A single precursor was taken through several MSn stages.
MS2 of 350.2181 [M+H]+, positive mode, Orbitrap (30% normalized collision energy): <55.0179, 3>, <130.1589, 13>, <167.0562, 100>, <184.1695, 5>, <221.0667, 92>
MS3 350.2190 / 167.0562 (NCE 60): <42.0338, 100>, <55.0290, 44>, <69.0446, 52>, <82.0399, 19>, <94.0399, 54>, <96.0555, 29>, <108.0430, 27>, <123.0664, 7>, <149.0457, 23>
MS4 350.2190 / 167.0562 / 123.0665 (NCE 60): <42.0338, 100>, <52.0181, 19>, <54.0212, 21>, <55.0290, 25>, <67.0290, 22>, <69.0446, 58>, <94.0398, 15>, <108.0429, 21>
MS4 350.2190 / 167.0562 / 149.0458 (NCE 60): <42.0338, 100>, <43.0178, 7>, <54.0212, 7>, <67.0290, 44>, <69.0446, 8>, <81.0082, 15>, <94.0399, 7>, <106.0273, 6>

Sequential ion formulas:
C17H28N5O3+, minus C11H21NO gives C6H7N4O2+, minus CO2 gives C5H7N4+
C17H28N5O3+, minus C11H21NO gives C6H7N4O2+, minus H2O gives C6H5N4O+
Which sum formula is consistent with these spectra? C17H27N5O3
SMILES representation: CC(C)CN(CC(C)C)C(=O)CCn1c(=O)c2[nH]cnc2n(C)c1=O
